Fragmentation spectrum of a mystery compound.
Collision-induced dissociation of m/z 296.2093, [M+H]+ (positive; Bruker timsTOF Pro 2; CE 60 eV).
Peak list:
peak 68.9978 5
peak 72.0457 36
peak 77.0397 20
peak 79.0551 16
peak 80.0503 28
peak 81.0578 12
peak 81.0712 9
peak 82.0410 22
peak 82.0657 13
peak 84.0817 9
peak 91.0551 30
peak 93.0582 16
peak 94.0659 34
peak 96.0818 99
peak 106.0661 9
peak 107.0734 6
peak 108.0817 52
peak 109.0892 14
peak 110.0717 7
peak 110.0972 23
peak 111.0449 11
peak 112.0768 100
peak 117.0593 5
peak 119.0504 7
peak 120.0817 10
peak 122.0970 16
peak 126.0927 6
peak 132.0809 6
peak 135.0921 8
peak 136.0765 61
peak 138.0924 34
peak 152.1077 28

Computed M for [M+H]+: 296.2093 - 1.0073 = 295.2020
10 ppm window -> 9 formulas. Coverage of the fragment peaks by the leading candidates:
C11H26FN5O3 +0.2 ppm, 16%
C14H25N5O2 +4.1 ppm, 100%
C9H23F2N9 -8.2 ppm, 30%
C19H25N3 -9.6 ppm, 62%
Second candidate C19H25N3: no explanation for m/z 112.0768. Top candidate C14H25N5O2: C6H10NO+.
Most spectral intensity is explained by C14H25N5O2; it sits at +4.1 ppm with RDBE 5.
Interpreting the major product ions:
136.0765 C8H10NO+, loss of C6H16N4O
112.0768 C6H10NO+, loss of C8H16N4O
108.0817 C7H10N+, loss of C7H16N4O2
96.0818 C6H10N+, loss of C8H16N4O2
72.0457 C3H6NO+, loss of C11H20N4O
Bond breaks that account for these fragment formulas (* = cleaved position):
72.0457 *C(=O)N(C)C
Compound: CCn1nncc1CN1CCCC(O)(CC(=O)N(C)C)C1; Formula: C14H25N5O2
